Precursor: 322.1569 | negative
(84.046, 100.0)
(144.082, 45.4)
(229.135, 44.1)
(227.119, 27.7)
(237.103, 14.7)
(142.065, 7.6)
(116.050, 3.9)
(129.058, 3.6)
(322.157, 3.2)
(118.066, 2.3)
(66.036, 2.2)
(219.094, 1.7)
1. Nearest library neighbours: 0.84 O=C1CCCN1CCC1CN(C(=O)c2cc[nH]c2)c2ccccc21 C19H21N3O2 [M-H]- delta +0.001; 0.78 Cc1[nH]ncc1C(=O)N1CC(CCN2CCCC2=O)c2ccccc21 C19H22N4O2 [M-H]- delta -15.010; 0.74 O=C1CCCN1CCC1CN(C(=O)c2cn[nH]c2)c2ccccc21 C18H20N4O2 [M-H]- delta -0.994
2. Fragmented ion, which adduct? [M-H]-
3. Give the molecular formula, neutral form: C19H21N3O2
4. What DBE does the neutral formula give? 11
5. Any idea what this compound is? 1-{2-[1-(1H-pyrrole-2-carbonyl)-2,3-dihydro-1H-indol-3-yl]ethyl}pyrrolidin-2-one
6. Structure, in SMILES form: O=C1CCCN1CCC1CN(C(=O)c2ccc[nH]2)c2ccccc21
7. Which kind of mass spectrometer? Bruker timsTOF Pro 2
8. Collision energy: 40 eV
9. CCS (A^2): 175.8
